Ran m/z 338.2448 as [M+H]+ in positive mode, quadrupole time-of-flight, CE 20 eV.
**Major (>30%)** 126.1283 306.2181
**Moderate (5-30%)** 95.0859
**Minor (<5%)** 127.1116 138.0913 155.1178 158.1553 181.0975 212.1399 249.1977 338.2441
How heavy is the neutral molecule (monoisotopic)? 337.2365
Which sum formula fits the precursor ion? C18H32N3O3+
What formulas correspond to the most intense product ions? 306.2181 C17H28N3O2+; 181.0975 C9H13N2O2+; 158.1553 C9H20NO+; 126.1283 C8H16N+; 95.0859 C7H11+
State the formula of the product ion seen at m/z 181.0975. C9H13N2O2+
Parent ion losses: CH4O (methanol) to 306.2181
Top-ranked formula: C18H31N3O3
Unsaturation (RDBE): 5
What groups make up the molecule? methoxy; urea
SMILES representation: COC1(C)CC(N(C)C(=O)NC(C)Cc2c(C)noc2C)C1(C)C
